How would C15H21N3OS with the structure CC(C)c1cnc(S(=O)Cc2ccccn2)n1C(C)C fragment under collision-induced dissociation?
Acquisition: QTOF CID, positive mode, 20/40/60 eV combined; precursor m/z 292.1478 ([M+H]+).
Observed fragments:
78.035 / 9 C5H4N+
93.058 / 10 C6H7N+
95.061 / 8
101.018 / 6
111.093 / 54 C6H11N2+
122.007 / 29 C6H4NS+
140.017 / 71 C6H6NOS+
141.049 / 6 C6H9N2S+
143.028 / 7
153.139 / 100 C9H17N2+
158.052 / 10 C6H10N2OS+
183.096 / 31 C9H15N2S+
Collision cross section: 166.8
